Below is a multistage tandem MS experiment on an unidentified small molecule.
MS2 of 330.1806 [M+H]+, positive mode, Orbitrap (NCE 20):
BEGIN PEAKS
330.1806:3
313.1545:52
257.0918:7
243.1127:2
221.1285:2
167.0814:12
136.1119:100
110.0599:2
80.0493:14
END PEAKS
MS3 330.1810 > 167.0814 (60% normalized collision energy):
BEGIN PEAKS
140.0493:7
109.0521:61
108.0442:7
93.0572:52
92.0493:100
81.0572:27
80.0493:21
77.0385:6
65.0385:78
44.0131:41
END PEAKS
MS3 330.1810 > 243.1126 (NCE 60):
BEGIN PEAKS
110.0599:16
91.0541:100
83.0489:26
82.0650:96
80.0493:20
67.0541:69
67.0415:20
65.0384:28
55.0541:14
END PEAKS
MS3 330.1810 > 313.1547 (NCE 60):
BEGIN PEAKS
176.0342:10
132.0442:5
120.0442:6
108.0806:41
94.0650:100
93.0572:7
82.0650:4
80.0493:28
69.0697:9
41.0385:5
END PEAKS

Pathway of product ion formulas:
C18H24N3O3+ -(C10H13NO)-> C8H11N2O2+
C18H24N3O3+ -(C4H9NO)-> C14H15N2O2+
C18H24N3O3+ -(H3N)-> C18H21N2O3+
1. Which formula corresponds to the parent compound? C18H23N3O3
2. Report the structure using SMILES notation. COc1ccc(C(N)=O)cc1NC(=O)C(CC(C)C)n1cccc1
